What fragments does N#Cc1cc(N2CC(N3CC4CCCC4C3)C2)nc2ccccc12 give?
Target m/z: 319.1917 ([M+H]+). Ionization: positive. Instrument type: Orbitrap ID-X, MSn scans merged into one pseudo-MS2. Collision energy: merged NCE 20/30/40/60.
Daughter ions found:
high at m/z 91.0541 [C7H7+]	124.1119 [C8H14N+]	136.1119 [C9H14N+]	182.0712 [C11H8N3+]	210.1026 [C13H12N3+]	319.1916 [C20H23N4+].
mid at m/z 194.0712 [C12H8N3+].
